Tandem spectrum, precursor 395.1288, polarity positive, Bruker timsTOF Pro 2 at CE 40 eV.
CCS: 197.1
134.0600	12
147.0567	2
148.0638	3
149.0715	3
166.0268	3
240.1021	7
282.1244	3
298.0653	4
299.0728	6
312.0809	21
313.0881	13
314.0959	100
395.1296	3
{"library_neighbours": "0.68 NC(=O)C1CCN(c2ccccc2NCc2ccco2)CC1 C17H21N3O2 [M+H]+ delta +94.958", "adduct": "[M+H]+", "candidate_formulas": "C19H18N6O2S (+0.8 ppm), C26H18O4 (+2.6 ppm), C10H25Cl2FN8OS (-4.5 ppm); 175 CHNOPSFCl formulas within 10 ppm", "formula": "C19H18N6O2S", "fragments": "314.0959 C16H16N3O2S+, 312.0809 C16H14N3O2S+, 298.0653 C15H12N3O2S+", "smiles": "c1cc(-n2c(SCc3c[nH]nn3)nnc2-c2ccc(OC)cc2)ccc1OC"}
